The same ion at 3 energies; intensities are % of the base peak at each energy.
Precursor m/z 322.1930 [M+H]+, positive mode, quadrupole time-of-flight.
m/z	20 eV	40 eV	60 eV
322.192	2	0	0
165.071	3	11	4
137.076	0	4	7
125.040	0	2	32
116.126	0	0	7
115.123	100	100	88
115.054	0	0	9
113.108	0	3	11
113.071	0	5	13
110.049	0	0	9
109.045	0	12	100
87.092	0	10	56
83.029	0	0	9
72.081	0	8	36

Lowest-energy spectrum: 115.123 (C6H15N2+) on top. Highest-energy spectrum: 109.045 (C7H6F+) on top.
Which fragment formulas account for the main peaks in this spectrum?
165.071 C10H10FO+, 125.040 C7H6FO+, 115.123 C6H15N2+, 113.108 C6H13N2+, 113.071 C5H9N2O+, 109.045 C7H6F+, 87.092 C4H11N2+, 72.081 C4H10N+
Provide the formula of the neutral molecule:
C17H24FN3O2
Proposed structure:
CN1CCCN(C(=O)NC2CCCOc3ccc(F)cc32)CC1
